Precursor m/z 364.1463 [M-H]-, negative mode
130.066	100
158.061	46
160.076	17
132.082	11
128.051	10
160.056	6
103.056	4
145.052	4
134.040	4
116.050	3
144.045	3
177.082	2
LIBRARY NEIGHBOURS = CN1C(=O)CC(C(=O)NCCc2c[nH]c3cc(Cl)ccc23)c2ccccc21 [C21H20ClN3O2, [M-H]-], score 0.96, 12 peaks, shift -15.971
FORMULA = C21H20FN3O2
FRAGMENTS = 160.076 C10H10NO-; 160.056 C10H7FN-; 158.061 C10H8NO-; 145.052 C9H7NO-; 132.082 C9H10N-; 130.066 C9H8N-; 128.051 C9H6N-; 103.056 C8H7-
SMILES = CN1C(=O)CC(C(=O)NCCc2c[nH]c3ccc(F)cc23)c2ccccc21
INSTRUMENT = Bruker timsTOF Pro 2
COLLISION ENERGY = 60 eV
CCS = 177.8
